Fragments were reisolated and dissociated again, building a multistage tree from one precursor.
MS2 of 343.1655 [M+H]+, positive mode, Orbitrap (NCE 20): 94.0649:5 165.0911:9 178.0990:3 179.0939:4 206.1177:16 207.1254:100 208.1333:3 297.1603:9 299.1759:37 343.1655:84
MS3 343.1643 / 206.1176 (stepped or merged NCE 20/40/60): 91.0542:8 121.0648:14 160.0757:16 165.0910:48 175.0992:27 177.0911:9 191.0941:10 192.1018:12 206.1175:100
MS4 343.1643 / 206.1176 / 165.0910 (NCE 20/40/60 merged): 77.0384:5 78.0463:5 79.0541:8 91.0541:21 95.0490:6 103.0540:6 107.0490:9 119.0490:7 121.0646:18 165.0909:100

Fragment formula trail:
C19H23N2O4+, minus C7H7NO2 gives C12H16NO2+, minus C2H3N gives C10H13O2+
{"formula": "C19H22N2O4", "smiles": "COc1cc2c(cc1OC)CCN(C(C(=O)O)c1cccnc1)CC2", "name": "2-(7,8-dimethoxy-2,3,4,5-tetrahydro-1H-3-benzazepin-3-yl)-2-(pyridin-3-yl)acetic acid"}
